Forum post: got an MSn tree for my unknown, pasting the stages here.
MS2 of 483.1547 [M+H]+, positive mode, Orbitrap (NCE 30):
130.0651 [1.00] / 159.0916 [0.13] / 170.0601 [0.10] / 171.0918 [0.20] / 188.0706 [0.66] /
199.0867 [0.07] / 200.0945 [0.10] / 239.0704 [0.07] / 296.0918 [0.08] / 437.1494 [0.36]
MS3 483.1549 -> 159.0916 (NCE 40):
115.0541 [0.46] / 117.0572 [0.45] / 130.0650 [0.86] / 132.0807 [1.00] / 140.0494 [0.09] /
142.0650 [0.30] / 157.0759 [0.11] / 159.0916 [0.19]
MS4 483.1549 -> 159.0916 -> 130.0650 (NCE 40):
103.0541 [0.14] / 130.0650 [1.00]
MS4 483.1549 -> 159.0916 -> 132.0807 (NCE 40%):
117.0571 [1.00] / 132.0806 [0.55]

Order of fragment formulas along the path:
C28H23N2O6+ -(C18H12O6)-> C10H11N2+ -(CH3N)-> C9H8N+
C28H23N2O6+ -(C18H12O6)-> C10H11N2+ -(CHN)-> C9H10N+
What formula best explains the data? C28H22N2O6
Class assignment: Neoflavones
What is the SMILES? O=C(COc1ccc2c(-c3ccccc3)cc(=O)oc2c1)NC(Cc1c[nH]c2ccccc12)C(=O)O
